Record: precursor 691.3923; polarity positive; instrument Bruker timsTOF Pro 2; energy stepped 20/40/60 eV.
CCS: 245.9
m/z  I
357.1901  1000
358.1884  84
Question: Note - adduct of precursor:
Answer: [2M+Na]+
Question: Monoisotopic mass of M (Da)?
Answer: 334.2005
Question: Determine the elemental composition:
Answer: C17H26N4O3
Question: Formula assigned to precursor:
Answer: C34H52N8NaO6+
